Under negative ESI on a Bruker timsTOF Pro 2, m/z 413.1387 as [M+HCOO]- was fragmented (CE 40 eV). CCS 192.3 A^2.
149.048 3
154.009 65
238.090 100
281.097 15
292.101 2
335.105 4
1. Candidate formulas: C17H24N2O5S (-0.3 ppm), C11H23F3N2O8 (-0.4 ppm), C20H26ClFOS (+7.6 ppm); 99 CHNOPSFCl formulas within 10 ppm
2. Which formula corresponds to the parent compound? C17H24N2O5S
3. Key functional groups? ester, amide, methoxy, sulfonamide, benzene ring, piperidine
4. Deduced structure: COC(=O)CCNC(=O)Cc1ccc(S(=O)(=O)N2CCCCC2)cc1
